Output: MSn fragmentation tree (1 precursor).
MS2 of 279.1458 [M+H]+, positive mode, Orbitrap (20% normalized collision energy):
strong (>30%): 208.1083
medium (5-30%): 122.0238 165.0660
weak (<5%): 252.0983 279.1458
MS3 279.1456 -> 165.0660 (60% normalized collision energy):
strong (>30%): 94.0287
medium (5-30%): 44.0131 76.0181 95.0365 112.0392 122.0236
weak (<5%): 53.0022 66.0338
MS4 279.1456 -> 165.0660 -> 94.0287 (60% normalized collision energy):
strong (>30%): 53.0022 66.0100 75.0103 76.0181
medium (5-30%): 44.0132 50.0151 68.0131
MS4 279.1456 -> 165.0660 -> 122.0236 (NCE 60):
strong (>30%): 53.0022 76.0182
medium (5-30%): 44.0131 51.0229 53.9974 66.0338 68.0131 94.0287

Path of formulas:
C13H19N4O3+ -(C5H10N2O)-> C8H9N2O2+ -(C3H5NO)-> C5H4NO+
C13H19N4O3+ -(C5H10N2O)-> C8H9N2O2+ -(C2H5N)-> C6H4NO2+
Q: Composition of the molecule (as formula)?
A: C13H18N4O3
Q: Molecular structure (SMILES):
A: CCNC(=O)N1CCN(C(=O)c2cncc(O)c2)CC1
